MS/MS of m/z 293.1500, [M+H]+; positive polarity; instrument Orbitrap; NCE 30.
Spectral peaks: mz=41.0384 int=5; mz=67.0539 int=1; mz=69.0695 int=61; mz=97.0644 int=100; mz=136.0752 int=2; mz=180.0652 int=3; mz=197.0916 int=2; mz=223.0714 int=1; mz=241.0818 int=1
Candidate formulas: C15H26ClFS (-0.2 ppm), C15H20N2O4 (+1.4 ppm), C16H16N6 (-3.2 ppm), C13H25O5P (-4.2 ppm); 12 CHNOPSFCl formulas within 5 ppm
Predicted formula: C15H20N2O4
Peak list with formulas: 97.0644 C6H9O+; 69.0695 C5H9+; 41.0384 C3H5+
In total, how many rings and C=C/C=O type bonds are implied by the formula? 7
Structure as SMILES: CCC1(C(=O)N2CCC(c3cc(C(=O)O)on3)CC2)CC1
